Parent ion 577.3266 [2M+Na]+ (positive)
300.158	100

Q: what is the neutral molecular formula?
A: C16H23NO3
Q: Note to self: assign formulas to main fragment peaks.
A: 300.158 C16H23NNaO3+
Q: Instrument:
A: Bruker timsTOF Pro 2
Q: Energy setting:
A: stepped 20/40/60 eV
Q: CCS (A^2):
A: 240.8
